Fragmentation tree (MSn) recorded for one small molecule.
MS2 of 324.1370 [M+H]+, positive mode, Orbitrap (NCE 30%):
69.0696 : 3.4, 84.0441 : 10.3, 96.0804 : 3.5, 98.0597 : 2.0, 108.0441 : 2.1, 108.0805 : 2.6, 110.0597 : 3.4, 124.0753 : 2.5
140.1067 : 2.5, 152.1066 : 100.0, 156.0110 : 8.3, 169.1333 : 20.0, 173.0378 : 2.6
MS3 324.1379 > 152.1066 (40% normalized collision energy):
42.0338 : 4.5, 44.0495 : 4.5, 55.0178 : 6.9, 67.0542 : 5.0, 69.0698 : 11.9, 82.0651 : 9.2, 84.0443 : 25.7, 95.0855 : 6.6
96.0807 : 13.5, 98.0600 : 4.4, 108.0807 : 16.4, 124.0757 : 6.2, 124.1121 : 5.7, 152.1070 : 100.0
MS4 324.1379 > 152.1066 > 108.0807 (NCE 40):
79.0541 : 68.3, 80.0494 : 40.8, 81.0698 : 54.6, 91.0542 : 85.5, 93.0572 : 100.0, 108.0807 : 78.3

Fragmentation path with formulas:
C15H22N3O3S+ -(C6H8N2O2S)-> C9H14NO+ -(C2H4O)-> C7H10N+
1. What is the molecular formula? C15H21N3O3S
2. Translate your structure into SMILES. O=C(NS(=O)(=O)Cc1ccccn1)C1CC1C1CCNCC1
